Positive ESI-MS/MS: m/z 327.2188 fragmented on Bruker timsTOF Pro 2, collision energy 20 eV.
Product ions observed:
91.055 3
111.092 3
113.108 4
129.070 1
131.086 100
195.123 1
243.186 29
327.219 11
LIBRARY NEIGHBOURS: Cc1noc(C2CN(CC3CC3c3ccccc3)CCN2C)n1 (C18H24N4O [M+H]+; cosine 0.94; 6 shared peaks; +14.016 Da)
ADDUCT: [M+H]+
CANDIDATE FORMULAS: C19H26N4O (+2.6 ppm), C18H31ClN2O (-3.0 ppm), C14H26F4N4 (+6.6 ppm); 20 CHNOPSFCl formulas within 10 ppm
FORMULA: C19H26N4O
PRECURSOR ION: C19H27N4O+
FRAGMENTS: 243.186 C16H23N2+; 131.086 C10H11+; 113.108 C6H13N2+
SMILES: CC(=Cc1ccccc1)CN1CCN(C(C)c2nc(C)no2)CC1
